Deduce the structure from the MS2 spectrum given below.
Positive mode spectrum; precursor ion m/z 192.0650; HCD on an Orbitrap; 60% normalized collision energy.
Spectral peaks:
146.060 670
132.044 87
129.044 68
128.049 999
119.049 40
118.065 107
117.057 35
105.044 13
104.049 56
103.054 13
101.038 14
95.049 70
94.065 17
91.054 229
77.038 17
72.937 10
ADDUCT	[M+H]+
NEUTRAL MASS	191.0582
PRECURSOR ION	C10H10NO3+
FRAGMENTS	146.060 C9H8NO+; 132.044 C8H6NO+; 128.049 C9H6N+; 119.049 C8H7O+; 118.065 C8H8N+; 117.057 C8H7N+; 104.049 C7H6N+; 91.054 C7H7+
NEUTRAL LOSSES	CH2O2 (formic acid (or H2O + CO)) to 146.060
DIAGNOSTIC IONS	91.054 = benzyl/tropylium
FORMULA	C10H9NO3
RDBE	7
CLASS	Organoheterocyclic compounds / Quinolines and derivatives
GROUPS	carboxylic acid; lactam; benzene ring
SMILES	O=C1CC(C(=O)O)c2ccccc2N1
